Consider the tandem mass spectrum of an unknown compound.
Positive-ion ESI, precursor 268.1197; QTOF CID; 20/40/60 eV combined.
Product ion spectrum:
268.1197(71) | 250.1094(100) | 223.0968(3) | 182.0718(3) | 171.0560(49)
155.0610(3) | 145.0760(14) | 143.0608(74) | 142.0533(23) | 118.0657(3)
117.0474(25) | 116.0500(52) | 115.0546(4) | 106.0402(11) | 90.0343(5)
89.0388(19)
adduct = [M+H]+
formula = C14H13N5O
smiles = c1c(C(=O)Nc2n[nH]cc2C)cccc1-n1cccn1
